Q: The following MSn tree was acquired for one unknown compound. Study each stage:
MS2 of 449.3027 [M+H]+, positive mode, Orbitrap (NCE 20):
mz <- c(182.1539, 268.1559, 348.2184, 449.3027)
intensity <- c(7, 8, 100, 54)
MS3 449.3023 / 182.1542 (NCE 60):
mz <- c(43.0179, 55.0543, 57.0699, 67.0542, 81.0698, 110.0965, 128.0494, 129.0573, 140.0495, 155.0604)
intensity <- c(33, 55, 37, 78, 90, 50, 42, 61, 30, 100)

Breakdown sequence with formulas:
C26H37N6O+, minus C15H17N5 gives C11H20NO+
1. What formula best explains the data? C26H36N6O
2. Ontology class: Organoheterocyclic compounds > Benzopyrazoles > Indazoles
3. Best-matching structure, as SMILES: CC(C)c1c2cc(-c3ccnc(NC4CCC(NC5CCOCC5)CC4)n3)ccc2nn1C
